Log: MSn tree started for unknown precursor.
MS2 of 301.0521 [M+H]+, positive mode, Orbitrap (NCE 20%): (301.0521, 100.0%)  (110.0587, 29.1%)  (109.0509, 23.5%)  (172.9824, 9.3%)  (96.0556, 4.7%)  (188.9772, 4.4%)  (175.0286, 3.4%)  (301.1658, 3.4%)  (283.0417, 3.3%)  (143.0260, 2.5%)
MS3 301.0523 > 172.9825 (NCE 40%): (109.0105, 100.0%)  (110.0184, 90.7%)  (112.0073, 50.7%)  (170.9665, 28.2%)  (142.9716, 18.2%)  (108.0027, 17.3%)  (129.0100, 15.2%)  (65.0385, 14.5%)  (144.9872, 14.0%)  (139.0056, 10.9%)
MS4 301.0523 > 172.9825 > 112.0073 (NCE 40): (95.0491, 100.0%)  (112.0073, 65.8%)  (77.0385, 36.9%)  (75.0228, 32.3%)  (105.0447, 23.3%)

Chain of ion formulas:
C11H14ClN4O2S+ -(C4H8N4O)-> C7H6ClOS+ -(CHOS)-> C6H5Cl+
Formula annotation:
C11H13ClN4O2S
What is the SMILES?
Cc1ccc(Cl)cc1S(=O)(=O)NCCc1ncn[nH]1
